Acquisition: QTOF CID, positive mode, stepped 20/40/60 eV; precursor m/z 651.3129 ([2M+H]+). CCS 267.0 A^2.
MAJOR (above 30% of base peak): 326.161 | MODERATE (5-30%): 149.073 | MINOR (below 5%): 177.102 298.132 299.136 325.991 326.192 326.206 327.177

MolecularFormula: C17H19N5O2
Assign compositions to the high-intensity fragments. 326.161 C17H20N5O2+
Translate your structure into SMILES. CCN(CC)c1ccc(C(=O)Nc2ccc3[nH]c(=O)[nH]c3c2)cn1
